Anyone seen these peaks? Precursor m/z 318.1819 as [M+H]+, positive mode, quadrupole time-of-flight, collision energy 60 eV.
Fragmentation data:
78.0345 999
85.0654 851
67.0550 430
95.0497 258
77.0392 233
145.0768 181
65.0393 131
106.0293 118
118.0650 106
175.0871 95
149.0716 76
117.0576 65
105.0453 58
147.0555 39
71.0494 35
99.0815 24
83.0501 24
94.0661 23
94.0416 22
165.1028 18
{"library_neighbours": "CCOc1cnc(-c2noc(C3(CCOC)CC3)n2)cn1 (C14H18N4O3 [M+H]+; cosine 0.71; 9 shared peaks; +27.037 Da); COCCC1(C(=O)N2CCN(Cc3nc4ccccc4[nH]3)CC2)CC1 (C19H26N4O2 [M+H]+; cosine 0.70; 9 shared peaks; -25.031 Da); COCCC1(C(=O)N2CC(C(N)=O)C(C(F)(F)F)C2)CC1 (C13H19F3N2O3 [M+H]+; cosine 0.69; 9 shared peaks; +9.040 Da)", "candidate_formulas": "C10H23N9OS (0.0 ppm), C17H23N3O3 (+2.2 ppm), C15H28NO4P (-3.1 ppm), C13H27F3NO2P (+4.6 ppm); 22 CHNOPSFCl formulas within 10 ppm", "formula": "C17H23N3O3", "smiles": "COCCC1(C(=O)N2CCN(C(=O)c3ccccn3)CC2)CC1", "name": "1-[1-(2-methoxyethyl)cyclopropanecarbonyl]-4-(pyridine-2-carbonyl)piperazine"}
